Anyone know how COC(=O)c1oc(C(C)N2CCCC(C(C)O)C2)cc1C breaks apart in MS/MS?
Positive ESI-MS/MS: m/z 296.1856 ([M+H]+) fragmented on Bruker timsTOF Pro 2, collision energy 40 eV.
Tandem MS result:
**HIGH [> 30 %]** 107.0497, 167.0707
**MID [5–30 %]** 77.0393, 79.0547, 112.1125, 130.1230, 139.0759
CCS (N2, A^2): 171.4
